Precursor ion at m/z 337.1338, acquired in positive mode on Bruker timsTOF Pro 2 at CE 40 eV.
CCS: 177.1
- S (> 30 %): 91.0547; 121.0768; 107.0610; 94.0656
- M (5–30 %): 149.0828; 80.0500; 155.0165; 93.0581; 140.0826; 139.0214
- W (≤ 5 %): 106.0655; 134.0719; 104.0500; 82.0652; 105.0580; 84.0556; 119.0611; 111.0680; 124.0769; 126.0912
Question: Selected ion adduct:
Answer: [M+H]+
Question: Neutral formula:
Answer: C15H20N4O3S
Question: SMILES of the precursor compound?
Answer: COC1CN(S(=O)(=O)c2ccc(C)cc2)CC1c1cn(C)nn1
